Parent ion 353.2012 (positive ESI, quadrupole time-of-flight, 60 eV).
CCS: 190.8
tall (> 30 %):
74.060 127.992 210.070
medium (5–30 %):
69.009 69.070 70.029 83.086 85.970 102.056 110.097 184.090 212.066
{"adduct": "[M+H]+", "formula": "C17H28N4O2S", "smiles": "COCCN(C(=O)Nc1nnc(C2CCCCC2)s1)C1CCCC1"}
